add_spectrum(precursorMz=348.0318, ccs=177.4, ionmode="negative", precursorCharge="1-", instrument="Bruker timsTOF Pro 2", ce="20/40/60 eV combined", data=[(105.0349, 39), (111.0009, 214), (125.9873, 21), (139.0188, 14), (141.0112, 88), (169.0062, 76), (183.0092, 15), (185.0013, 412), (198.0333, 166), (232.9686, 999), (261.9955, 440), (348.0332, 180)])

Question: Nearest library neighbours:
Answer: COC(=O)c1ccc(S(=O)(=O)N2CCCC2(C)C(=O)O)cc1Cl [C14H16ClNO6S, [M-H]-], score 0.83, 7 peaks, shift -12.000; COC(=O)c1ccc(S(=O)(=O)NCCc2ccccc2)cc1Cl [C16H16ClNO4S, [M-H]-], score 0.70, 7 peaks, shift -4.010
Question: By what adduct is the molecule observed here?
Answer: [M-H]-
Question: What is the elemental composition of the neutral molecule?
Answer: C13H16ClNO6S
Question: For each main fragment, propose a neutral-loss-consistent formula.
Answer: 261.9955 C9H9ClNO4S-, 232.9686 C8H6ClO4S-, 111.0009 C6H4Cl-
Question: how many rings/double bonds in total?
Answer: 6
Question: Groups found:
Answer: carboxylic acid, ester, methoxy, sulfonamide, benzene ring, aryl chloride
Question: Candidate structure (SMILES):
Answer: CCC(C(=O)O)N(C)S(=O)(=O)c1ccc(C(=O)OC)c(Cl)c1
Question: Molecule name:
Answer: 2-[N-methyl-3-chloro-4-(methoxycarbonyl)benzenesulfonamido]butanoic acid
